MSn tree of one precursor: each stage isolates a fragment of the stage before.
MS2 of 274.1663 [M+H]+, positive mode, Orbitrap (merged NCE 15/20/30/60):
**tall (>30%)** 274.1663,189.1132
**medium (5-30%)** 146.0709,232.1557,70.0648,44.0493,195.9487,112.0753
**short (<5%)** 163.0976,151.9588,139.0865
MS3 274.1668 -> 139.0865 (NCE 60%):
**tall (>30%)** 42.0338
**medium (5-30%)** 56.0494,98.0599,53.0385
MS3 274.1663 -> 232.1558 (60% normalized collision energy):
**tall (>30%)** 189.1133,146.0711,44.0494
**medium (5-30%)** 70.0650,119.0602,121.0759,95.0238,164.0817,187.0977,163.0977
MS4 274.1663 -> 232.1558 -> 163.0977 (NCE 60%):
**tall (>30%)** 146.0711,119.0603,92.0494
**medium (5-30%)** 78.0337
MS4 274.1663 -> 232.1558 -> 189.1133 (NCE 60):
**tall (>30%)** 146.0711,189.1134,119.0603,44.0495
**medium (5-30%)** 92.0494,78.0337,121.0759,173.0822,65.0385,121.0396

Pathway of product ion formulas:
C14H20N5O+ -(C2H2O)-> C12H18N5+ -(C4H7N)-> C8H11N4+
C14H20N5O+ -(C2H2O)-> C12H18N5+ -(C2H5N)-> C10H13N4+
Formula: C14H19N5O
Smiles: CC(=O)N1CCN(c2ncnc3[nH]c(C)c(C)c23)CC1
